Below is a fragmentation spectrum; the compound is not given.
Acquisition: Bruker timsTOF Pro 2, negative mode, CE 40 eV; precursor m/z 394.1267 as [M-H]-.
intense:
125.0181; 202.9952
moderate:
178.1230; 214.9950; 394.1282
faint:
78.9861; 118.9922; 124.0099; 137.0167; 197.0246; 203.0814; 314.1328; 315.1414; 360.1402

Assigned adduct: [M-H]-. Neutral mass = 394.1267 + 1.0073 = 395.1340 Da.
Neutral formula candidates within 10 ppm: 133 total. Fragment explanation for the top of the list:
C16H19F2N7OS 0.0 ppm, 99%
C18H25N3O3S2 +0.6 ppm, 100%
C15H26FN3O4S2 -2.3 ppm, 99%
C13H26ClN7OS2 +2.8 ppm, 99%
C13H20F3N7O2S -2.9 ppm, 100%
Although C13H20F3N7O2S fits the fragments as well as C18H25N3O3S2 does, the formula is C18H25N3O3S2 (+0.6 ppm, RDBE 8).
How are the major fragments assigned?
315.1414 C17H21N3OS-, loss of CH3O2S
214.9950 C7H7N2O2S2-, loss of C11H17NO
202.9952 C6H7N2O2S2-, loss of C12H17NO
178.1230 C11H16NO-, loss of C7H8N2O2S2
125.0181 C5H5N2S-, loss of C13H19NO3S
Putative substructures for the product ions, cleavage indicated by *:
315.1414 *Nc1nc2c(s1)CN(C(=O)C13CC4CC(CC(C4)C1)C3)CC2
214.9950 *CCc1nc(NS(C)(=O)=O)sc1C*
178.1230 *N(*)C(=O)C12CC3CC(CC(C3)C1)C2
Answer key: N-[5-(adamantane-1-carbonyl)-4H,5H,6H,7H-[1,3]thiazolo[5,4-c]pyridin-2-yl]methanesulfonamide (C18H25N3O3S2); SMILES CS(=O)(=O)Nc1nc2c(s1)CN(C(=O)C13CC4CC(CC(C4)C1)C3)CC2
